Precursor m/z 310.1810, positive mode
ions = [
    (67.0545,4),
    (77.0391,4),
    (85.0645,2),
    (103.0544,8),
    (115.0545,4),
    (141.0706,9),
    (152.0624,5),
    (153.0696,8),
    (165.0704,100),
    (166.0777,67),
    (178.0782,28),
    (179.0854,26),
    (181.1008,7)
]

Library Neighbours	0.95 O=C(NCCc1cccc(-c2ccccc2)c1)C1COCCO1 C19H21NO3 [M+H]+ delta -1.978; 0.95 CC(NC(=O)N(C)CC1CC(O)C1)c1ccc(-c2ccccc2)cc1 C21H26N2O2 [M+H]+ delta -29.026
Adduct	[M+H]+
Formula	C20H23NO2
Fragments	179.0854 C14H11+; 178.0782 C14H10+; 166.0777 C13H10+; 165.0704 C13H9+; 153.0696 C12H9+
Diagnostic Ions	77.0391 = phenyl
Rdbe	10
Smiles	O=C(NCCc1cccc(-c2ccccc2)c1)C1CCOCC1
Name	N-(2-{[1,1'-biphenyl]-3-yl}ethyl)oxane-4-carboxamide
Instrument	Bruker timsTOF Pro 2
Collision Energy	60 eV
Ccs	174.9
